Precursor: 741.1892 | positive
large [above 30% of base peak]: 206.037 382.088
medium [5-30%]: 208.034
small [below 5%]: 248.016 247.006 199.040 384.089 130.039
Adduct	[2M+Na]+
Formula	C19H18FNO3S
Fragments	130.039 C7H7NaO+
Rdbe	11
Smiles	Cc1ccccc1OCCS(=O)Cc1coc(-c2ccc(F)cc2)n1
Instrument	Bruker timsTOF Pro 2
Collision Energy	60 eV
Ccs	254.4
